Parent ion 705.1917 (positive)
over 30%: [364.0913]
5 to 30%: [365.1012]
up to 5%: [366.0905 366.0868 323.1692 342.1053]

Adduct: [2M+Na]+
Formula: C15H17F2N3O2S
Precursor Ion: C30H34F4N6NaO4S2+
Instrument: Bruker timsTOF Pro 2
Collision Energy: 20 eV
Ccs: 253.1
